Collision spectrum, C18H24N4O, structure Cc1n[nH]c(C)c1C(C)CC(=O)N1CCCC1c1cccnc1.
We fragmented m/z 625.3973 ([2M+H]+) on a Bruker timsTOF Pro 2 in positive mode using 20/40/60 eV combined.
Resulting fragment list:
Ion m/z	rel_int	assignment
313.203	100.0	C18H25N4O+
182.129	13.4	C9H16N3O+
123.092	11.6	C7H11N2+
261.171	10.5
149.108	5.7	C9H13N2+
191.117	2.8	C11H15N2O+
80.050	2.1	C5H6N+
Collision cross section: 244.5
